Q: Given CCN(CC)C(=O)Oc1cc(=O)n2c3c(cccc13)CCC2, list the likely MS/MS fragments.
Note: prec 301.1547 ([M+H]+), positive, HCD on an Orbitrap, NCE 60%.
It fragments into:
mz_array <- c(44.0129, 72.0440, 100.0753, 190.0772, 202.0860)
intensity_array <- c(26, 100, 25, 2, 5)
assignment <- c(NA, "C3H6NO+", "C5H10NO+", NA, "C12H12NO2+")
